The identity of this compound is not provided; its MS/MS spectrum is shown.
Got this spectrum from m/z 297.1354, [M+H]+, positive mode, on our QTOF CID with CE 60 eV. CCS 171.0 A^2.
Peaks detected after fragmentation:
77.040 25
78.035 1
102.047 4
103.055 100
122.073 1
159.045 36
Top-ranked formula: C16H16N4O2. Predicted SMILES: Cc1cccc2oc(C(=O)N3CCC(c4nnc[nH]4)C3)cc12.
